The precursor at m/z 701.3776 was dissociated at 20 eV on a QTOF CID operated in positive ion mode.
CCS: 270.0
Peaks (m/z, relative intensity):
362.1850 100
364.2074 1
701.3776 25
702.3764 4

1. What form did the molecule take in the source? [2M+Na]+
2. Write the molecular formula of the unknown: C20H25N3O2
3. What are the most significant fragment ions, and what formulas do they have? 362.1850 C20H25N3NaO2+
